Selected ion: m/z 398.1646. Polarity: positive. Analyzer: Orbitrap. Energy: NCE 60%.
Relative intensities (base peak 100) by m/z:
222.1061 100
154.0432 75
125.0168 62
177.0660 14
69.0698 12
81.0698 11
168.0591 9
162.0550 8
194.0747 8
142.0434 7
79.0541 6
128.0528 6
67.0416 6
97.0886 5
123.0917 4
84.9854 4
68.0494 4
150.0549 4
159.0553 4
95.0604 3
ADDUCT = [M+H]+
FORMULA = C20H23N5O2S
RDBE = 12
SMILES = c12ccc(OC)cc1ncn(CC1CCN(c3nnc(C4CC4)s3)CC1)c2=O
